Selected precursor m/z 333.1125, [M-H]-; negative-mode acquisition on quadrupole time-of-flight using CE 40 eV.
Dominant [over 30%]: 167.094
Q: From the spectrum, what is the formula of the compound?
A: C16H19ClN4O2
Q: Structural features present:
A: amide, benzene ring, piperidine, aryl chloride
Q: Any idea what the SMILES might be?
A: O=C(CCc1ccc(Cl)cc1)N1CCCC(c2nc(=O)[nH][nH]2)C1
Q: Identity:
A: 5-{1-[3-(4-chlorophenyl)propanoyl]piperidin-3-yl}-2,3-dihydro-1H-1,2,4-triazol-3-one
